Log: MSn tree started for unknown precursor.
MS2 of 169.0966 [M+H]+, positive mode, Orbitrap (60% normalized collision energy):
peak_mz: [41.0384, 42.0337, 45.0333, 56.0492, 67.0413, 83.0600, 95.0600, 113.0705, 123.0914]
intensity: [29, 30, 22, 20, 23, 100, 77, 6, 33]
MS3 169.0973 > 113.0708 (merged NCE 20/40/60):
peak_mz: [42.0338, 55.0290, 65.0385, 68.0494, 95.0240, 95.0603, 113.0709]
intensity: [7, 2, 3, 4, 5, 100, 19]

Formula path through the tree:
C8H13N2O2+ -(C3H4O)-> C5H9N2O+
1. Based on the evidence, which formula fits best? C8H12N2O2
2. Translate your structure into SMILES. c1(C)ccnn1C(CC)C(=O)O
